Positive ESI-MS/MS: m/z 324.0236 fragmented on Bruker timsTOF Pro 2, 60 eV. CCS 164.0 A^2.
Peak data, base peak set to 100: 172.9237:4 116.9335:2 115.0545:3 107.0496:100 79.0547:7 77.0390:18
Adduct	[M+H]+
Formula	C14H14BrNO3
Name	5-bromo-N-[1-(4-hydroxyphenyl)propan-2-yl]furan-3-carboxamide
Smiles	CC(Cc1ccc(O)cc1)NC(=O)c1coc(Br)c1
